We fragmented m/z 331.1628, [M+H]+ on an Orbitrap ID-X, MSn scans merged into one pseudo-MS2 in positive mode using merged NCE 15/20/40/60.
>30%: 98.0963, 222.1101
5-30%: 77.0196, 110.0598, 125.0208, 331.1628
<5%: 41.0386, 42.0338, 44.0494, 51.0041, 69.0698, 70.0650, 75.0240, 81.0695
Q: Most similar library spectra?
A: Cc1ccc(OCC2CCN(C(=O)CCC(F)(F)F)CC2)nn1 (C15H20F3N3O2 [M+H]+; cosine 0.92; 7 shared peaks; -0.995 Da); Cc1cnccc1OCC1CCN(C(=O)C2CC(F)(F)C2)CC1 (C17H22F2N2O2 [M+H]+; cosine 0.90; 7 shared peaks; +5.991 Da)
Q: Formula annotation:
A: C16H21F3N2O2
Q: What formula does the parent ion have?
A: C16H22F3N2O2+
Q: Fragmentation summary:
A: 222.1101 C10H15F3NO+; 125.0208 C4H4F3O+; 110.0598 C6H8NO+; 98.0963 C6H12N+; 77.0196 C3H3F2+
Q: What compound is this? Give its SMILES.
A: Cc1cccnc1OCC1CCN(C(=O)CCC(F)(F)F)CC1
